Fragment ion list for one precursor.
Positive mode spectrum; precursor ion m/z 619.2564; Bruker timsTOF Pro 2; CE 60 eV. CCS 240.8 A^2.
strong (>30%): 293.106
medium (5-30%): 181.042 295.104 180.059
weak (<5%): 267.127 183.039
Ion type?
[2M+H]+
Neutral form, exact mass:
309.1244
Composition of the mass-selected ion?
C30H41Cl2N6O4+
Can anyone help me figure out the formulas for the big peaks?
293.106 C15H18ClN2O2+; 181.042 C10H10ClO+; 180.059 C10H11ClN+
Identify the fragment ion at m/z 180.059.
C10H11ClN+
Write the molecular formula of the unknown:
C15H20ClN3O2
SMILES:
c1cc(C(=O)NC2CCN(C(N)=O)C2)cc(Cl)c1C(C)C
Molecule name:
3-[3-chloro-4-(propan-2-yl)benzamido]pyrrolidine-1-carboxamide
